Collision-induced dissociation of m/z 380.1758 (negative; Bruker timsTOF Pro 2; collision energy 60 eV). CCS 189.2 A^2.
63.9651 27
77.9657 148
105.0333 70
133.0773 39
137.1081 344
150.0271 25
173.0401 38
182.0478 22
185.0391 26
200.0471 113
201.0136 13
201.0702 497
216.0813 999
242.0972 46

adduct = [M-H]-
candidate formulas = C15H29FN3O5P (+0.5 ppm), C20H23F4N3 (+0.7 ppm), C17H27N5O3S (-1.0 ppm), C16H31NO7S (+2.5 ppm); 63 CHNOPSFCl formulas within 10 ppm
formula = C17H27N5O3S
smiles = CCc1nn(C)c(CC)c1S(=O)(=O)NC1CCCOC1c1cnn(C)c1
name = 3,5-diethyl-1-methyl-N-[(2R,3S)-2-(1-methyl-1H-pyrazol-4-yl)oxan-3-yl]-1H-pyrazole-4-sulfonamide
